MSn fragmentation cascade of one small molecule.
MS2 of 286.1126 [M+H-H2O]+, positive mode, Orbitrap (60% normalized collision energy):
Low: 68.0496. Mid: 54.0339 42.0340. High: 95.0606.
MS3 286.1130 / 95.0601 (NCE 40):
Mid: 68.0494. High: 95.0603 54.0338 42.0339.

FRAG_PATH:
C14H16N5S+, minus C9H9N3S gives C5H7N2+
Question: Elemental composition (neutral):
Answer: C14H17N5OS
Question: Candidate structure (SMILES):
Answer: Cn1cc(Cn2cc(CC(C)(O)c3cccs3)nn2)cn1
